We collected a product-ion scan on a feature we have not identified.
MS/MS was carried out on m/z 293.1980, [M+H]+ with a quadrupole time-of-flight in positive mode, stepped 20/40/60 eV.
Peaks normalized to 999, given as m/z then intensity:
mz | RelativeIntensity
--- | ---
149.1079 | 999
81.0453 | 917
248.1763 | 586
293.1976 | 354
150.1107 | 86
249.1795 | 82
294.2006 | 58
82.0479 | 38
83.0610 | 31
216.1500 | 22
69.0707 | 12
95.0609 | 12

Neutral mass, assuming [M+H]+: 293.1980 - 1.0073 = 292.1907 Da.
Entry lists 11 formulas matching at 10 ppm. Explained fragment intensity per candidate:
C8H24N10S +0.4 ppm, 37%
C15H24N4O2 +2.7 ppm, 94%
C8H21FN10O +8.0 ppm, 94%
C10H22F2N8 -9.7 ppm, 42%
Parsimony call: C15H24N4O2 (+2.7 ppm, RDBE 6) beats C8H21FN10O, which covers the fragments equally but needs more heteroatom kinds.
Reading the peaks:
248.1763 C14H22N3O+, loss of formamide (or NH3 + CO) (CH3NO)
149.1079 C9H13N2+, loss of C6H12N2O2
83.0610 C4H7N2+, loss of C11H18N2O2
81.0453 C4H5N2+, loss of C11H20N2O2
Confirmed: COC1CC(C(N)=O)N(Cc2ccn(C3CCCC3)n2)C1 (C15H24N4O2).
Stereochemistry: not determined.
